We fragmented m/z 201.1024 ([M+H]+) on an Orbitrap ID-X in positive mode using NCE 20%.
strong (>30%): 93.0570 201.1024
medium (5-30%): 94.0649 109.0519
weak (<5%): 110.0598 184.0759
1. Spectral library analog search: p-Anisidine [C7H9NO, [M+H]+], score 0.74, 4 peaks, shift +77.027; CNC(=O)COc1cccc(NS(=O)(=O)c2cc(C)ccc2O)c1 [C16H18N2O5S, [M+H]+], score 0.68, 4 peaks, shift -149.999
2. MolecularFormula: C12H12N2O
3. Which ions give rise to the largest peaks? 109.0519 C6H7NO+; 94.0649 C6H8N+; 93.0570 C6H7N+
4. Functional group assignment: phenol; aniline nitrogen; benzene ring; pyridine
5. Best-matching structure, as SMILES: N(Cc1ccccn1)c1ccccc1O
